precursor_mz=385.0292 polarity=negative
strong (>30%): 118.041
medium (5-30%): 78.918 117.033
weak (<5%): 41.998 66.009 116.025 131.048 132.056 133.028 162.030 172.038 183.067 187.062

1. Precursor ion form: [M-H]-
2. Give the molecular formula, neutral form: C17H15BrN4O2
3. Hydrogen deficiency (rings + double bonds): 12
4. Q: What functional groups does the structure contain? amide, benzene ring, pyridine, morpholine, imidazole, aryl bromide
5. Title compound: 2-(4-bromophenyl)-4-{3H-imidazo[4,5-b]pyridine-5-carbonyl}morpholine
6. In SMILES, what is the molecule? O=C(c1ccc2[nH]cnc2n1)N1CCOC(c2ccc(Br)cc2)C1
7. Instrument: Orbitrap ID-X
8. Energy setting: NCE 60
